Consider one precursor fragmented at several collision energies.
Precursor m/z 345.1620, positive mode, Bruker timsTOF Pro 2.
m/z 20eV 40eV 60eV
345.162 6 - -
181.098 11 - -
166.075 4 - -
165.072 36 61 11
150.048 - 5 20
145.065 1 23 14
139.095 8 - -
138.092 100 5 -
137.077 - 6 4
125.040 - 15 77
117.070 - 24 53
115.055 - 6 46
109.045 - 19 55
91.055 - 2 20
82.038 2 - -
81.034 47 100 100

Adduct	[M+H]+
Fragments	165.072 C10H10FO+, 150.048 C9H7FO+, 125.040 C7H6FO+, 117.070 C9H9+, 115.055 C9H7+, 109.045 C7H6F+
Formula	C19H21FN2O3
Name	3-cyclopropyl-1-(9-fluoro-2,3,4,5-tetrahydro-1-benzoxepin-5-yl)-3-[(furan-3-yl)methyl]urea
Smiles	O=C(NC1CCCOc2c(F)cccc21)N(Cc1ccoc1)C1CC1
